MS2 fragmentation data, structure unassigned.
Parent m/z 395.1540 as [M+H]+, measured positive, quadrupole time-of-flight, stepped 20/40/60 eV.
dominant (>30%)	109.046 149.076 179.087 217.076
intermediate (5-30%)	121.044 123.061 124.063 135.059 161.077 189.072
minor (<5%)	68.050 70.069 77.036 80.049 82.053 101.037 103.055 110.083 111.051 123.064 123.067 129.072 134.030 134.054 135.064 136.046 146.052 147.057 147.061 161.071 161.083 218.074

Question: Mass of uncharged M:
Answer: 394.1475
Question: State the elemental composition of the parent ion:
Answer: C18H24FN4O3S+
Question: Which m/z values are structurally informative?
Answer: 109.046 = fluorobenzyl
Question: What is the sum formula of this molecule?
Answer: C18H23FN4O3S
Question: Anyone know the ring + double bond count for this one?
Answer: 9
Question: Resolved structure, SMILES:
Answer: N1(Cc2cn(C3(c4ccc(F)cc4)CCOCC3)nn2)CCS(=O)(=O)CC1
